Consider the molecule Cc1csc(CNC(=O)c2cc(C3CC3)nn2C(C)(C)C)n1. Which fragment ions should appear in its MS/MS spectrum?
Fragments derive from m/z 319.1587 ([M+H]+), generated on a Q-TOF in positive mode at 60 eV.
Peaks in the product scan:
<pre>
[68.050,7]
[70.995,17]
[72.003,38]
[77.039,38]
[85.011,11]
[112.022,100] <C5H6NS+>
[135.056,43] <C7H7N2O+>
</pre>
Ion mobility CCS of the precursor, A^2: 183.2
